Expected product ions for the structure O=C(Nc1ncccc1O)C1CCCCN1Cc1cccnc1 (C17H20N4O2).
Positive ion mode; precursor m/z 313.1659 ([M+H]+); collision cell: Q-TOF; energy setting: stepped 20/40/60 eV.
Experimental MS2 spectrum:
strong (>30%): 92.0503 175.1240
medium (5-30%): 111.0560 313.1664
weak (<5%): 65.0394 94.0655 220.1084 221.1155
CCS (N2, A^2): 175.0
